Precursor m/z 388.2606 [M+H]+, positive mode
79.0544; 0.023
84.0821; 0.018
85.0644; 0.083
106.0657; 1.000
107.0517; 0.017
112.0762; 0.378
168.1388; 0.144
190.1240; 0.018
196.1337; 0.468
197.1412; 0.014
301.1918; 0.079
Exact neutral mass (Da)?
387.2522
Determine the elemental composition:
C22H33N3O3
Which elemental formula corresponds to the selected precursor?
C22H34N3O3+
Q: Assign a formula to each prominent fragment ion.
196.1337 C11H18NO2+, 168.1388 C10H18NO+, 112.0762 C6H10NO+, 106.0657 C7H8N+, 85.0644 C5H9O+
Please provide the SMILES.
CC(C)(C)C(=O)N1CCC(C(=O)Nc2ccc(CN3CCOCC3)cc2)CC1
Instrument:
Bruker timsTOF Pro 2
Which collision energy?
40 eV
CCS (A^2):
186.8
